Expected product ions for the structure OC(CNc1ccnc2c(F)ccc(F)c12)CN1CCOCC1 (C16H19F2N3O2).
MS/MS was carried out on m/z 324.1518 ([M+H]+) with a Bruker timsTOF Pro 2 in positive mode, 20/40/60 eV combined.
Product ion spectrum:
'100.076','32' | '130.087','3' | '143.118','7' | '144.103','22' | '165.038','3' | '166.047','9' | '180.053','3' | '181.058','2' | '193.058','16' | '195.073','3' | '219.074','3' | '237.084','11' | '306.143','3' | '324.153','100'
